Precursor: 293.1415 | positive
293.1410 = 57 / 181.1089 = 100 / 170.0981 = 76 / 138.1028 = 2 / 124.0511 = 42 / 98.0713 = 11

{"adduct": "[M+H]+", "formula": "C14H17FN4O2", "fragments": "181.1089 C8H13N4O+; 170.0981 C9H13FNO+; 124.0511 C5H6N3O+; 98.0713 C4H8N3+", "groups": "urea; benzene ring; pyrazole; aryl fluoride", "smiles": "n1(C)ccc(NC(=O)NCC(C)Oc2ccccc2F)n1", "instrument": "Bruker timsTOF Pro 2", "collision_energy": "20 eV", "ccs": "164.7"}
